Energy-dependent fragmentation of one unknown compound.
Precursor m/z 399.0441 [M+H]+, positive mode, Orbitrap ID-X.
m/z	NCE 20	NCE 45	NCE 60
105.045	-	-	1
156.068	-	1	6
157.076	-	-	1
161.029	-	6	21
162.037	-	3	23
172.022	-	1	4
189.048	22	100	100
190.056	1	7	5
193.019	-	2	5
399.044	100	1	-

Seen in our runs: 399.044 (C17H14F3N2O2S2+) tops the low-energy scan, 189.048 (C10H9N2S+) tops the high-energy scan.
{"fragments": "189.048 C10H9N2S+, 162.037 C9H8NS+, 161.029 C9H7NS+", "formula": "C17H13F3N2O2S2", "smiles": "O=S(=O)(NCc1ccnc(-c2ccsc2)c1)c1ccccc1C(F)(F)F"}
